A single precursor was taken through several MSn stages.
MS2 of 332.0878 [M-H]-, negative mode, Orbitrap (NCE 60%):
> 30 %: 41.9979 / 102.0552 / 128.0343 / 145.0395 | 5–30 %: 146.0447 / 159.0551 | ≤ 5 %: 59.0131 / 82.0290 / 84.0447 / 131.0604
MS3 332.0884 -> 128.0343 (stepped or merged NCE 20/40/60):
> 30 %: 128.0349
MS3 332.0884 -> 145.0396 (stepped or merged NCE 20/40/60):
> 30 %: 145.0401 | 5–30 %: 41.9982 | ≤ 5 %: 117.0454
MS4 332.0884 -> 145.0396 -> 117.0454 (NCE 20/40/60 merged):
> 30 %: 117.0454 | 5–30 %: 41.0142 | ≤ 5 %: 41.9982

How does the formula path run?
C15H14N3O6- -(C10H8N2O3)-> C5H6NO3-
C15H14N3O6- -(C7H9NO5)-> C8H5N2O- -(CO)-> C7H5N2-
- Neutral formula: C15H15N3O6
- So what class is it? Carboxylic acids and derivatives / Amino acids, peptides, and analogues
- Annotated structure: O=C(O)CCC(NC(=O)Cn1cnc2ccccc2c1=O)C(=O)O
